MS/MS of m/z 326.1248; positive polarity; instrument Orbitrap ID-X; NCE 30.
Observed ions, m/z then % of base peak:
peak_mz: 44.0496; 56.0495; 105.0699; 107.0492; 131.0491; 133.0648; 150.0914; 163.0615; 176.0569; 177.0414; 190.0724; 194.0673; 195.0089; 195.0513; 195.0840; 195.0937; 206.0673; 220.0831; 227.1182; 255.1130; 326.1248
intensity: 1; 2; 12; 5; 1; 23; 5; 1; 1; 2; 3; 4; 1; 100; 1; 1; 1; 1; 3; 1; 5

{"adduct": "[M+H]+", "precursor_ion": "C16H16N5O3+", "fragments": "194.0673 C7H8N5O2+, 150.0914 C9H12NO+, 133.0648 C9H9O+, 107.0492 C7H7O+, 105.0699 C8H9+", "formula": "C16H15N5O3", "groups": "amide, benzene ring, pyrazole, pyrimidine", "name": "6-methyl-3-(3-phenoxyazetidine-1-carbonyl)-1H,6H,7H-pyrazolo[4,3-d]pyrimidin-7-one", "smiles": "Cn1cnc2c(C(=O)N3CC(Oc4ccccc4)C3)[nH]nc2c1=O"}
